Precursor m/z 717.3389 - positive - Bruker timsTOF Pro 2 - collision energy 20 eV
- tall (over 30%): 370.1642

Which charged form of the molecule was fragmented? [2M+Na]+
Monoisotopic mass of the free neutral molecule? 347.1746
Empirical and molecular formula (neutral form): C20H21N5O
Note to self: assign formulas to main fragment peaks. 370.1642 C20H21N5NaO+
